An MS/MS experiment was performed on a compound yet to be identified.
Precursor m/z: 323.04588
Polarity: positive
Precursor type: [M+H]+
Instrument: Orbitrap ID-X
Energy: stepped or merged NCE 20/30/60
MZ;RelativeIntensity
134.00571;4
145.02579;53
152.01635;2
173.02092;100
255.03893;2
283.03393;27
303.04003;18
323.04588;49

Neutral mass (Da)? 322.0388
What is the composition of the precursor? C15H10F3N2OS+
Main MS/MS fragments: 303.04003 C15H9F2N2OS+; 283.03393 C15H8FN2OS+; 173.02092 C8H4F3O+; 145.02579 C7H4F3+; 134.00571 C7H4NS+
Which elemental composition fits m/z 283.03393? C15H8FN2OS+
Precursor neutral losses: FH (hydrogen fluoride) to 303.04003
Elemental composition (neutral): C15H9F3N2OS
Structural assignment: O=C(Nc1nc2ccccc2s1)c1ccccc1C(F)(F)F
